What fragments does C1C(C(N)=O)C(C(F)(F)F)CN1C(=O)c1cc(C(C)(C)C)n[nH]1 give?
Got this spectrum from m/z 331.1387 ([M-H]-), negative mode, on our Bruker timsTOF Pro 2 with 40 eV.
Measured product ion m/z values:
+++, >30% at m/z 121.0401 [C6H5N2O-] / 228.1147 [C13H14N3O-] / 166.0979 [C8H12N3O-] / 169.0780.
++, 5-30% at m/z 248.1210 / 148.0875 [C8H10N3-] / 94.0290 [C5H4NO-] / 271.1196 [C14H15N4O2-] / 112.0205 [C5H3FNO-] / 123.0925 [C7H11N2-] / 123.0365 / 201.1039 / 171.0447.
+, <5% at m/z 178.1010 / 243.1022 / 152.0360.
